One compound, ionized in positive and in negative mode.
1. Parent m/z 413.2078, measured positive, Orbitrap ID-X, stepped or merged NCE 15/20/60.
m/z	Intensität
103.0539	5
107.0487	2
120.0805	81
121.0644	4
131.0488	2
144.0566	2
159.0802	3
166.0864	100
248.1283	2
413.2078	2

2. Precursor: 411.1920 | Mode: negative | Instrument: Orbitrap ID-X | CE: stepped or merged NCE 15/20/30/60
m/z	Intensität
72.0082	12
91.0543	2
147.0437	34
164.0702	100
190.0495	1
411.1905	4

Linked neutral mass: 412.2005 from 413.2078 as [M+H]+; 412.1993 from 411.1920 as [M-H]-
formula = C23H28N2O5
smiles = COc1ccc(C2(CNC(=O)NC(Cc3ccccc3)C(=O)O)CCOCC2)cc1
